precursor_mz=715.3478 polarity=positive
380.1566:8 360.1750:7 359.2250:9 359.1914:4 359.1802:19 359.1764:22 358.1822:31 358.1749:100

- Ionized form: [2M+H]+
- What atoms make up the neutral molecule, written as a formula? C19H23N3O4
- Instrument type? Bruker timsTOF Pro 2
- Energy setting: 20 eV
- CCS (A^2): 263.6
